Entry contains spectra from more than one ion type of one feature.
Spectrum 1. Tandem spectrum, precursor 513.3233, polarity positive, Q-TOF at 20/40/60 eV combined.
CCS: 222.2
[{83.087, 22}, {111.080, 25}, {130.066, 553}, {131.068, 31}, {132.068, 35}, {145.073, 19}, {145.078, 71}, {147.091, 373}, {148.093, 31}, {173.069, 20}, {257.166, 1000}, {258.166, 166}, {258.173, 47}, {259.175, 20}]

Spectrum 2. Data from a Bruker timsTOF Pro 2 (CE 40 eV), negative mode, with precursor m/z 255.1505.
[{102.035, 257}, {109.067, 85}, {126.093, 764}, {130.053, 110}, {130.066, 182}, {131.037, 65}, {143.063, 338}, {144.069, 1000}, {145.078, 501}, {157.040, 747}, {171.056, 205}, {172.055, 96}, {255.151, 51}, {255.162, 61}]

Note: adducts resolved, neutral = 256.1580 from 513.3233 as [2M+H]+, 256.1578 from 255.1505 as [M-H]-.
Formula: C16H20N2O
Fragments: from the [2M+H]+ precursor, 257.166 C16H21N2O+, 147.091 C9H11N2+, 145.078 C9H9N2+, 132.068 C8H8N2+, 130.066 C9H8N+
Smiles: [nH]1c(C)c(NC(=O)CC(C)(C)C=C)c2ccccc12
